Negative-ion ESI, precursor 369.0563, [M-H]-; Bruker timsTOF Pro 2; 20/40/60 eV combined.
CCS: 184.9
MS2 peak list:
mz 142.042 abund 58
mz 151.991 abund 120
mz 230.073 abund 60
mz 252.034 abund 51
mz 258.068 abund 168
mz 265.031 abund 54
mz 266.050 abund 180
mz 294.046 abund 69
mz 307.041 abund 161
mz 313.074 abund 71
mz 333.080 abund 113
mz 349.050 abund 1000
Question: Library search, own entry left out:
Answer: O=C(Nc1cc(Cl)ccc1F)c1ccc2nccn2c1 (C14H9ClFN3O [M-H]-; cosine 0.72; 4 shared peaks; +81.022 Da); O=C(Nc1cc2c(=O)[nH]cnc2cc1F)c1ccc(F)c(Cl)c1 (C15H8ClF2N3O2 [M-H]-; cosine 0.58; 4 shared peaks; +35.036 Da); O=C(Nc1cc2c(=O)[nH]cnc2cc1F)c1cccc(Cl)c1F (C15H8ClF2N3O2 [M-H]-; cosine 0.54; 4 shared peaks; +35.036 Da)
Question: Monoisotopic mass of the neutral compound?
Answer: 370.0633
Question: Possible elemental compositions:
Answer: C18H12ClFN4O2 (+0.8 ppm), C14H17ClF2O7 (+1.3 ppm), C12H19O11P (-7.9 ppm), C12H19ClN2O7S (+9.3 ppm), C16H13F3N2O3S (+9.9 ppm); 169 CHNOPSFCl formulas within 10 ppm
Question: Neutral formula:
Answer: C18H12ClFN4O2
Question: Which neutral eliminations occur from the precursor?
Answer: FH (hydrogen fluoride) to 349.050, ClH (hydrogen chloride) to 333.080
Question: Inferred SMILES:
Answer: Cc1onc(-c2c(F)cccc2Cl)c1C(=O)Nc1nc2ccccc2[nH]1
